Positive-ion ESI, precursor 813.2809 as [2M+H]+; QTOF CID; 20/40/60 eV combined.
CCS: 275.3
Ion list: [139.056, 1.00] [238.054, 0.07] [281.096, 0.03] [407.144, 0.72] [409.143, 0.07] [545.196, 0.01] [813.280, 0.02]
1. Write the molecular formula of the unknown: C20H23FN2O4S
2. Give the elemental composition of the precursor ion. C40H47F2N4O8S2+
3. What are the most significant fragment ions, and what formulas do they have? 238.054 C11H12NO3S+
4. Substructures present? amide, methoxy, sulfonamide, benzene ring, pyrrolidine, aryl fluoride
5. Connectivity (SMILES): c1ccc(C(=O)N(C)Cc2ccc(OC)c(F)c2)cc1S(=O)(=O)N1CCCC1
6. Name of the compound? N-[(3-fluoro-4-methoxyphenyl)methyl]-N-methyl-3-(pyrrolidine-1-sulfonyl)benzamide
